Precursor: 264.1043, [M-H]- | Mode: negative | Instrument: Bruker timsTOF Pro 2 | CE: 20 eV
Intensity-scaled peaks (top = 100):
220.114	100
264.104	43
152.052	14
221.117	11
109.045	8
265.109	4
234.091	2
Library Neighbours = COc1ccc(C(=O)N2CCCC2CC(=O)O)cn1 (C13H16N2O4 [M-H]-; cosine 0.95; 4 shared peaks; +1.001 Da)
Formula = C14H16FNO3
Fragments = 220.114 C13H15FNO-; 152.052 C8H7FNO-; 109.045 C7H6F-
Neutral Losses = CO2 (carbon dioxide) to 220.114
Name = 1-(3-fluoro-4-methylbenzoyl)-3-methylpyrrolidine-3-carboxylic acid
Smiles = Cc1ccc(C(=O)N2CCC(C)(C(=O)O)C2)cc1F
